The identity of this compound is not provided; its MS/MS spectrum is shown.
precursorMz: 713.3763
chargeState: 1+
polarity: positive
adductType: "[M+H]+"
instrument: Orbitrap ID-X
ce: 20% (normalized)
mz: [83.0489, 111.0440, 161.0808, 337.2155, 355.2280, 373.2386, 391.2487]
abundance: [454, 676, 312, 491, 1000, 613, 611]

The [M+H]+ assignment implies a neutral mass of 713.3763 - 1.0073 = 712.3690 Da.
Within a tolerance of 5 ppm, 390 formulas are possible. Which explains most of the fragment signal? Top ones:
C30H52N10O8S 0.0 ppm, 100%
C36H55F6O5P -0.2 ppm, 100%
C38H56N4O5S2 -0.3 ppm, 100%
C36H56O14 +2.8 ppm, 100%
Rather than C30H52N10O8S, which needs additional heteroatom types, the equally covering C36H56O14 is selected (+2.8 ppm, RDBE 9).
Going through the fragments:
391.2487 C23H35O5+, loss of C13H22O9
373.2386 C23H33O4+, loss of C13H24O10
355.2280 C23H31O3+, loss of C13H26O11
337.2155 C23H29O2+, loss of C13H28O12
161.0808 C7H13O4+, loss of C29H44O10
111.0440 C6H7O2+, loss of C30H50O12
83.0489 C5H7O+, loss of C31H50O13
Q: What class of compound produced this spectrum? Lipids and lipid-like molecules > Steroids and steroid derivatives > Steroid lactones
Formula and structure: C36H56O14; COC1C(O)C(C)OC(OC2C(CO)OC(OC3CC(O)C4(C)C(CCC5C4CCC4(C)C(C6=CC(=O)OC6)CCC54O)C3)C(O)C2O)C1O
